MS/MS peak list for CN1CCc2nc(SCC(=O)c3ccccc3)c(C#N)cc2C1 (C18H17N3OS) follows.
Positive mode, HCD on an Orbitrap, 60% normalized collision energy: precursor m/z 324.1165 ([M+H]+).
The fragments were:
```text
295.0903  0.199
283.0903  0.140
281.0747  1.000
280.0670  0.070
221.0380  0.042
203.0275  0.214
178.0562  0.031
175.0327  0.090
105.0335  0.631
95.0491  0.079
91.0542  0.036
44.0495  0.292
```
